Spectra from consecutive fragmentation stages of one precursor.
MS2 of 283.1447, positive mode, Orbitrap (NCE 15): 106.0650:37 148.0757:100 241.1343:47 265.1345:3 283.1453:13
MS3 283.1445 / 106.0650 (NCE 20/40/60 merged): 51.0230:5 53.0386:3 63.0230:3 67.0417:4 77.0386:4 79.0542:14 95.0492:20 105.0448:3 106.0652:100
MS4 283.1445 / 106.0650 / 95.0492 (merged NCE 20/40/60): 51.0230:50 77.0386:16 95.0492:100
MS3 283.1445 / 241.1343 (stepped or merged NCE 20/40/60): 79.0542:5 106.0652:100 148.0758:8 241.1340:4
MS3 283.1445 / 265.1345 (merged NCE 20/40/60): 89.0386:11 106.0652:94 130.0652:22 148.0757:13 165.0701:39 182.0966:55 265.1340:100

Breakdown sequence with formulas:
C17H19N2O2+, minus C10H11NO2 gives C7H8N+
C17H19N2O2+, minus C2H2O gives C15H17N2O+
C17H19N2O2+, minus H2O gives C17H17N2O+
Adduct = [M+H]+
Formula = C17H18N2O2
Class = Benzene and substituted derivatives / Diphenylmethanes
Smiles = CC(=O)Nc1ccc(Cc2ccc(NC(C)=O)cc2)cc1
Name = 4',4''-Methylenebis(acetanilide)
